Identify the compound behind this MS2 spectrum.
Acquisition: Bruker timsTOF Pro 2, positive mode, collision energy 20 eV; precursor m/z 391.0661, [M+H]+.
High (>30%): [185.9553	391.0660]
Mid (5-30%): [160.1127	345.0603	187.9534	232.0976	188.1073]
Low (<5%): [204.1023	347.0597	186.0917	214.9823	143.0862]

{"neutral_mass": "390.0579", "neutral_losses": "CH2O2 (formic acid (or H2O + CO)) to 345.0603", "formula": "C18H19BrN2O3", "rdbe": "10", "smiles": "O=C(c1cc(Br)cn1C)N1CCC(C(=O)O)(c2ccccc2)CC1"}
